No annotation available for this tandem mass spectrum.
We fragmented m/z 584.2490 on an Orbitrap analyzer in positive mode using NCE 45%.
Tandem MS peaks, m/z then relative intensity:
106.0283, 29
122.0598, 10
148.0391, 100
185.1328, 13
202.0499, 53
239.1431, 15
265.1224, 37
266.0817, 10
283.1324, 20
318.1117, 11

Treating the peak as [M+H]+ leaves a neutral of 584.2490 - 1.0073 = 583.2417 Da.
Candidates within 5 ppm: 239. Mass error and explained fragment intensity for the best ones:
C31H37NO10 0.0 ppm, 100%
C27H33F4N5O5 -0.1 ppm, 100%
C26H34N9O5P -0.6 ppm, 100%
Fragment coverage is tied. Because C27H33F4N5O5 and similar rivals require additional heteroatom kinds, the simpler C31H37NO10 is chosen (0.0 ppm; RDBE 14).
Assign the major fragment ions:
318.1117 C20H16NO3+, loss of C11H22O7
266.0817 C16H12NO3+, loss of C15H26O7
202.0499 C11H8NO3+, loss of C20H30O7
Which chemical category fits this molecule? Hydroxysteroids
Usual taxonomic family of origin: Trichocomaceae
What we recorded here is Pyripyropene A, with formula C31H37NO10 and SMILES CC(=O)OCC1(C)C(OC(C)=O)CCC2(C)C1CC(OC(C)=O)C1(C)Oc3cc(-c4cccnc4)oc(=O)c3C(O)C21.
